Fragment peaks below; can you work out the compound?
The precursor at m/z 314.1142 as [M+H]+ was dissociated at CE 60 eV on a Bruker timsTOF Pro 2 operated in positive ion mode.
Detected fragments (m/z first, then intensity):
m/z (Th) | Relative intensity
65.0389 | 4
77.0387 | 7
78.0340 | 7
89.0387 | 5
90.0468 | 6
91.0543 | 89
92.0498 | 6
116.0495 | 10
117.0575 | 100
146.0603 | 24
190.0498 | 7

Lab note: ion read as [M+H]+, so M = 314.1142 - 1.0073 = 313.1069 Da.
Within 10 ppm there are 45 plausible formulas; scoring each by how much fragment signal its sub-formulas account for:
C9H15N9O2S -0.1 ppm, 100%
C13H16FN3O5 -1.5 ppm, 100%
C16H15N3O4 +2.1 ppm, 100%
C14H20NO5P -3.1 ppm, 100%
C11H16ClN7O2 +4.9 ppm, 100%
Tie-break: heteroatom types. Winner C16H15N3O4 (+2.1 ppm, RDBE 11); runner-up C9H15N9O2S needs more element kinds.
With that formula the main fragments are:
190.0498 C10H8NO3+, loss of C6H8N2O
146.0603 C9H8NO+, loss of C7H8N2O3
117.0575 C8H7N+, loss of C8H9N2O4
116.0495 C8H6N+, loss of C8H10N2O4
92.0498 C6H6N+, loss of C10H10N2O4
78.0340 C5H4N+, loss of C11H12N2O4
77.0387 C6H5+, loss of C10H11N3O4; phenyl
Portions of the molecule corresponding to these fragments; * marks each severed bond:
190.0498 *C(=O)c1ccc(N2CCOC2=O)cc1
78.0340 *c1cccnc1*
77.0387 *c1ccc(*)cc1
We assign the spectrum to N-(3-methoxypyridin-2-yl)-4-(2-oxo-1,3-oxazolidin-3-yl)benzamide, formula C16H15N3O4, SMILES COc1cccnc1NC(=O)c1ccc(N2CCOC2=O)cc1.
